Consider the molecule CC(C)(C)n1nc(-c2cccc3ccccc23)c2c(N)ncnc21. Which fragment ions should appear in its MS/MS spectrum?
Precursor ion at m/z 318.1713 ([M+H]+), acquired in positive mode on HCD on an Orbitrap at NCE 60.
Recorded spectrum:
dominant, above 30% of base peak at m/z 190.066,262.109 [C15H12N5+].
intermediate, 5-30% at m/z 45.045,193.076,216.069,217.077,218.072,220.088,235.098,245.083 [C15H9N4+].
minor, below 5% at m/z 191.061.
